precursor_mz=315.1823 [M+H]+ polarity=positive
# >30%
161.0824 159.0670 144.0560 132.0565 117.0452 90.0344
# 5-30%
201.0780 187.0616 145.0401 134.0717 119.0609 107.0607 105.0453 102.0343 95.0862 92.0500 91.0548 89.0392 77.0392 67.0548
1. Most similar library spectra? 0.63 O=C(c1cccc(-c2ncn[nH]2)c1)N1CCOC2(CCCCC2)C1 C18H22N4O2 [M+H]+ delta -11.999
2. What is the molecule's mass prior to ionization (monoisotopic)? 314.1743
3. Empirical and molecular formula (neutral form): C17H22N4O2
4. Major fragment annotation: 161.0824 C8H9N4+; 159.0670 C8H7N4+; 144.0560 C8H6N3+; 92.0500 C6H6N+; 90.0344 C6H4N+
5. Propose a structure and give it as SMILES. CCC1CC(CC(=O)Nc2cccc(-c3nnc[nH]3)c2)CCO1
6. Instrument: Bruker timsTOF Pro 2
7. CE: 60 eV
8. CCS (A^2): 181.6
